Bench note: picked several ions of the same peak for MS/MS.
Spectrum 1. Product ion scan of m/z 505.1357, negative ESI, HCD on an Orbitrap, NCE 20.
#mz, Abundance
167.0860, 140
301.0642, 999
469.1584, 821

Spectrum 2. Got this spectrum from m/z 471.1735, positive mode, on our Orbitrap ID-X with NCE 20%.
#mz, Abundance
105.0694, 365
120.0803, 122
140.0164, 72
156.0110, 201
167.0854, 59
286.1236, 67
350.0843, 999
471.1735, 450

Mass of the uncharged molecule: 470.1663 from 505.1357 as [M+Cl]-, 470.1662 from 471.1735 as [M+H]+.
Question: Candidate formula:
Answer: C28H26N2O3S
Question: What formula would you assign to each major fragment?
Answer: from the [M+Cl]- precursor, 469.1584 C28H25N2O3S-
Question: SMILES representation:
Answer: O=C(Nc1ccc(S(=O)(=O)NCCc2ccccc2)cc1)C(c1ccccc1)c1ccccc1
Question: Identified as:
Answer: 2,2-diphenyl-N-(4-{[(2-phenylethyl)amino]sulfonyl}phenyl)acetamide
